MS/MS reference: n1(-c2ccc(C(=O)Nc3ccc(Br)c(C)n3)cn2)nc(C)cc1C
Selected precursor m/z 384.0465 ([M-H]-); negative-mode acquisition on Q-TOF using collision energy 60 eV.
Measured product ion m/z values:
95.060:100[C5H7N2-] 78.918:20[Br-] 172.088:11[C10H10N3-] 173.081:5
Ion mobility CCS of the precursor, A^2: 204.6
